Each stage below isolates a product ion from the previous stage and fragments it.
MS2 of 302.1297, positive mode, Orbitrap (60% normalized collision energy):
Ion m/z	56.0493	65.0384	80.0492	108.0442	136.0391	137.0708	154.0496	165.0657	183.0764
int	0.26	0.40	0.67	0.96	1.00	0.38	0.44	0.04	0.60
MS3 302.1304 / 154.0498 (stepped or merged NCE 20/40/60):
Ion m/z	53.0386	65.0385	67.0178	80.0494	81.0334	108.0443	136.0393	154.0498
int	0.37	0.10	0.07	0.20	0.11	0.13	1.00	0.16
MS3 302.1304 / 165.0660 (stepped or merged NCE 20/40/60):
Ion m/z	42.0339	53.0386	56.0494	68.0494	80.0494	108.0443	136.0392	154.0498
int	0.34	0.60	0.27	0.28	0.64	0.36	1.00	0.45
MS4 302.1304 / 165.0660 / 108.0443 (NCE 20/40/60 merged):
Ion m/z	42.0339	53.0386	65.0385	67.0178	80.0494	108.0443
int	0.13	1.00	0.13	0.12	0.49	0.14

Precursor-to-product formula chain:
C16H17FN3O2+, minus C8H8FN gives C8H9N2O2+, minus C2H3NO gives C6H6NO+
{"adduct": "[M+H]+", "formula": "C16H16FN3O2", "smiles": "Cc1nn(C)c(=O)c(C(=O)N2CCc3cccc(F)c32)c1C"}
